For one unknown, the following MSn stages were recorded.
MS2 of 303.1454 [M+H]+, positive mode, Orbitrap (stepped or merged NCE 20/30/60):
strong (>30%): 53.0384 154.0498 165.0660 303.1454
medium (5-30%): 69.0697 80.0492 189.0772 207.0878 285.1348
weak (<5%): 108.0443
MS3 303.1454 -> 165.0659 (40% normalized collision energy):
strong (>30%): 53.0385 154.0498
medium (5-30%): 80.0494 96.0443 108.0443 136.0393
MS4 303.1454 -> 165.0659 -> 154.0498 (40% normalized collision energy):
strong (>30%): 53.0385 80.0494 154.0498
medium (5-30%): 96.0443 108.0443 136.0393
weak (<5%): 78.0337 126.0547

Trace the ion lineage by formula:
C15H19N4O3+ -(C7H10N2O)-> C8H9N2O2+
formula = C15H18N4O3
class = Organic acids and derivatives > Carboxylic acids and derivatives > Carboxylic acid derivatives
smiles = C1CCCC1c1nc(CNC(=O)c2coc(C3CC3)n2)no1
